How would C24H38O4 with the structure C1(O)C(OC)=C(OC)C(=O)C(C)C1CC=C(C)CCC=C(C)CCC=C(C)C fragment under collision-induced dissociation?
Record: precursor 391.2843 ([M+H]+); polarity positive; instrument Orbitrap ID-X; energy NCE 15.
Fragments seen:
69.0698 | 10 "C5H9+"
81.0698 | 14 "C6H9+"
95.0854 | 13 "C7H11+"
109.1011 | 15 "C8H13+"
121.1011 | 5 "C9H13+"
123.1168 | 9 "C9H15+"
135.1168 | 6 "C10H15+"
137.0597 | 10 "C8H9O2+"
137.1325 | 6 "C10H17+"
149.1325 | 10 "C11H17+"
151.0753 | 5 "C9H11O2+"
153.0909 | 7 "C9H13O2+"
165.0911 | 9 "C10H13O2+"
167.0704 | 5 "C9H11O3+"
169.0859 | 100 "C9H13O3+"
181.0859 | 76 "C10H13O3+"
239.1277 | 5 "C13H19O4+"
341.2474 | 5 "C23H33O2+"
373.2736 | 10 "C24H37O3+"
391.2839 | 8 "C24H39O4+"
